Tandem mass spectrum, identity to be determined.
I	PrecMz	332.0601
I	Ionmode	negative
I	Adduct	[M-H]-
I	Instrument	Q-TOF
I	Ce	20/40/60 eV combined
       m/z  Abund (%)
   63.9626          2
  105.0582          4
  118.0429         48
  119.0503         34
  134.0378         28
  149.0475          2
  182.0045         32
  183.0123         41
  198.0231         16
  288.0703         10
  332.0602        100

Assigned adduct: [M-H]-. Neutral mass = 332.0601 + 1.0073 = 333.0674 Da.
Accurate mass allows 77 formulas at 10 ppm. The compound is C16H15NO5S (+0.8 ppm, 10 rings plus double bonds).
Formulas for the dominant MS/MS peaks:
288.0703 C15H14NO3S-, loss of carbon dioxide (CO2)
198.0231 C8H8NO3S-, loss of C8H6O2
183.0123 C8H7O3S-, loss of C8H7NO2
182.0045 C8H6O3S-, loss of C8H8NO2
134.0378 C8H6O2-, loss of C8H8NO3S
119.0503 C8H7O-, loss of C8H7NO4S
118.0429 C8H6O-, loss of C8H8NO4S
105.0582 C7H7N-, loss of C9H7O5S
Putative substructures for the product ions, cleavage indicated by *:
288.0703 *c1cccc(NS(=O)(=O)c2ccc3c(c2)CCO3)c1C
198.0231 *NS(=O)(=O)c1ccc2c(c1)CCO2
183.0123 *S(=O)(=O)c1ccc2c(c1)CCO2
182.0045 *S(=O)(=O)c1ccc2c(c1)CCO2
Hence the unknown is Cc1c(NS(=O)(=O)c2ccc3c(c2)CCO3)cccc1C(=O)O, corresponding to C16H15NO5S.
